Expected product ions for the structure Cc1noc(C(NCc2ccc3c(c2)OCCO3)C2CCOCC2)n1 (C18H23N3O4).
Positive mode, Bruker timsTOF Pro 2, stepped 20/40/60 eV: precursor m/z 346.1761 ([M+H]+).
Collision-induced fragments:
ABUNDANT (over 30%) | 149.0607
LESS ABUNDANT (5 to 30%) | 77.0389	123.0450
LOW ABUNDANCE (up to 5%) | 91.0551	93.0704	105.0340	121.0652
CCS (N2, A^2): 180.5
